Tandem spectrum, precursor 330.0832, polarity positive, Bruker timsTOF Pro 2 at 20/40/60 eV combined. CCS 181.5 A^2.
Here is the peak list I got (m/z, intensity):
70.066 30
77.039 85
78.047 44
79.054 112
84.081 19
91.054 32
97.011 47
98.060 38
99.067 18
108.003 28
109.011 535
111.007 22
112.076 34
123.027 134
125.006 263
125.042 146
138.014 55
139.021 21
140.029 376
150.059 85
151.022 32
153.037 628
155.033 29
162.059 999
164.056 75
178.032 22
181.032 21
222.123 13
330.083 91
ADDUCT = [M+H]+
FORMULA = C14H19NO4S2
SMILES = C(=O)(COc1ccc(SC)cc1)N(C)C1CCS(=O)(=O)C1
